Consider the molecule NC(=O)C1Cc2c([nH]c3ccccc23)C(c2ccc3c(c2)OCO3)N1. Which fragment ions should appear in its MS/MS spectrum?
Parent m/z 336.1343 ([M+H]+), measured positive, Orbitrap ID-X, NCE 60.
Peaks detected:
M/Z,int,ion
274.0870,0.163,C18H12NO2+
264.1024,0.753,C17H14NO2+
262.0867,0.110,C17H12NO2+
234.0919,0.229,C16H12NO+
216.0813,0.091,C16H10N+
206.0968,1.000,C15H12N+
205.0890,0.168,C15H11N+
204.0812,0.145,C15H10N+
191.0733,0.251,C14H9N+
180.0811,0.126,
150.0551,0.118,C8H8NO2+
145.0762,0.075,C9H9N2+
144.0809,0.241,C10H10N+
135.0442,0.165,C8H7O2+
130.0653,0.217,C9H8N+
73.0396,0.408,C2H5N2O+
